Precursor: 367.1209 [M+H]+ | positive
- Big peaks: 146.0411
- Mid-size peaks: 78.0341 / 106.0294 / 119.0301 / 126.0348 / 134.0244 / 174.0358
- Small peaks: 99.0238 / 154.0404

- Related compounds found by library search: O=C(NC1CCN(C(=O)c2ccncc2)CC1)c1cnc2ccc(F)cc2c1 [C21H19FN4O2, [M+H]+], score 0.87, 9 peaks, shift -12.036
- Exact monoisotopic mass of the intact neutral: 366.1128
- Elemental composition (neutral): C19H15FN4O3
- Note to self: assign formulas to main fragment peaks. 174.0358 C10H5FNO+, 146.0411 C9H5FN+, 78.0341 C5H4N+
- Product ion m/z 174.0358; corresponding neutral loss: C9H11N3O2
- Identify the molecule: 5-[2-(6-fluoroquinoline-3-carbonyl)-2-azabicyclo[2.1.1]hexan-5-yl]-1,3-oxazole-4-carboxamide
- What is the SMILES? NC(=O)c1ncoc1C1C2CC1N(C(=O)c1cnc3ccc(F)cc3c1)C2
- MS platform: Bruker timsTOF Pro 2
- CE: 60 eV
- CCS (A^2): 181.4
